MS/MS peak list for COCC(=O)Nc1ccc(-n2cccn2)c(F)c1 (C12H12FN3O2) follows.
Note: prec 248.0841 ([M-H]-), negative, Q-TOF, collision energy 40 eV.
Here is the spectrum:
155.0485	77
156.0562	11
176.0615	100
176.0667	21
182.0337	20
182.0370	25
182.0403	18
216.0615	9
248.0876	17
Collision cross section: 155.5
